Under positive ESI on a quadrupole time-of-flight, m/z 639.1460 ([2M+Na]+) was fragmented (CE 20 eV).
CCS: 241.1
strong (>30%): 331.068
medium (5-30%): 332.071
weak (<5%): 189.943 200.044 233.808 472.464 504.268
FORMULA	C15H14F2N2OS
PRECURSOR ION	C30H28F4N4NaO2S2+
